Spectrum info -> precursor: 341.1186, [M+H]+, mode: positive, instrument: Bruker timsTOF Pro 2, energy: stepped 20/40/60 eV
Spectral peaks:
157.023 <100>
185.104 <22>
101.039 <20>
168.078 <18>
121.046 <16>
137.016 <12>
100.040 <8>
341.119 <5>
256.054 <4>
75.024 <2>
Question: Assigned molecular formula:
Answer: C15H18ClFN4O2
Question: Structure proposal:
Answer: CC(NC(=O)CCc1nc(N(C)C)no1)c1ccc(F)cc1Cl
